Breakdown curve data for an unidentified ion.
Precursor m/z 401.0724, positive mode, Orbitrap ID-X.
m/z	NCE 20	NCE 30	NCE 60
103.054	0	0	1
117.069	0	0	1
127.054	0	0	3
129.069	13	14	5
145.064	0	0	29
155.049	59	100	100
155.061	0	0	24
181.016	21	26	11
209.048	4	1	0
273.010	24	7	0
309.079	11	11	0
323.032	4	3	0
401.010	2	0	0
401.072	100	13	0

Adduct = [M+H]+
Fragments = 309.079 C18H14ClN2O+, 181.016 C8H6ClN2O+, 129.069 C10H9+
Formula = C20H17ClN2O3S
Smiles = O=C(Nc1ccc(Cl)c(N2CCCS2(=O)=O)c1)c1cccc2ccccc12
